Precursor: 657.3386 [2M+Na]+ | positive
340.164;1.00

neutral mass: 317.1739
formula: C17H23N3O3
fragments: 340.164 C17H23N3NaO3+
instrument: Bruker timsTOF Pro 2
collision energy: 20/40/60 eV combined
ccs: 246.6
